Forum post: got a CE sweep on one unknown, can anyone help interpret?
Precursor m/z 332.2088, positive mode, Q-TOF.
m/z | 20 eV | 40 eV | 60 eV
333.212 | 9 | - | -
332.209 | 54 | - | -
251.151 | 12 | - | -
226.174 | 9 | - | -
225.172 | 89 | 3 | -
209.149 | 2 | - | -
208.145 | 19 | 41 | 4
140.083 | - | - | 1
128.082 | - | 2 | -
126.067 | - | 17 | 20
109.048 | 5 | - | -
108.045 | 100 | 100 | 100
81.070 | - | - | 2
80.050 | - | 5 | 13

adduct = [M+H]+
fragments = 251.151 C12H19N4O2+, 225.172 C11H21N4O+, 208.145 C11H18N3O+, 126.067 C5H8N3O+, 108.045 C6H6NO+, 80.050 C5H6N+
formula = C17H25N5O2
smiles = Cc1c[nH]cc1C(=O)NC1CCCCC1Cc1nn(C)c(=O)n1C
